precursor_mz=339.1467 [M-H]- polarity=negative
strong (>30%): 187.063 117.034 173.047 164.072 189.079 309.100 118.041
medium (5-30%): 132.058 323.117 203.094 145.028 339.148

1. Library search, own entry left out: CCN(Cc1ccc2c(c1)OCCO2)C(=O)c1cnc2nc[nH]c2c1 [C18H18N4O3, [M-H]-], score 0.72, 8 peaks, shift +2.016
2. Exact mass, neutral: 340.1535
3. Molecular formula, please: C18H20N4O3
4. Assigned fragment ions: 323.117 C17H15N4O3-, 309.100 C16H13N4O3-, 189.079 C9H9N4O-, 187.063 C9H7N4O-, 173.047 C8H5N4O-, 164.072 C9H10NO2-, 118.041 C6H4N3-, 117.034 C8H5O-
5. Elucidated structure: CCN(Cc1ccc(OC)c(OC)c1)C(=O)c1ccc2[nH]nnc2c1
6. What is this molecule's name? N-[(3,4-dimethoxyphenyl)methyl]-N-ethyl-1H-1,2,3-benzotriazole-5-carboxamide
7. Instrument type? Bruker timsTOF Pro 2
8. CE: 40 eV
9. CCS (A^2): 182.5
